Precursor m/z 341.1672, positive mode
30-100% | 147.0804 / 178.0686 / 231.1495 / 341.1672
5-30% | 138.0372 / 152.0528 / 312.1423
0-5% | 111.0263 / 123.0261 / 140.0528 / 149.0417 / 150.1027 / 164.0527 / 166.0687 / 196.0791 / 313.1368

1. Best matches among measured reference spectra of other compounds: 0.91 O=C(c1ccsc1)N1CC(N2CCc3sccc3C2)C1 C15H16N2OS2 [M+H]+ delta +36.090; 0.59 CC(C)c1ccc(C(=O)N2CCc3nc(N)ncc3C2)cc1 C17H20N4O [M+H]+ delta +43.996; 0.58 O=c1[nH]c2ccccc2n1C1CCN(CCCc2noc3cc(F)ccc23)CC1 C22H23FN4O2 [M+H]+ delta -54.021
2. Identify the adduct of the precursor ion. [M+H]+
3. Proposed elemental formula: C20H24N2OS
4. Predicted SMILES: CCCc1ccc(C(=O)N2CC(N3CCc4sccc4C3)C2)cc1
5. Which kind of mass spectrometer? Orbitrap ID-X
6. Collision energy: 20% (normalized)
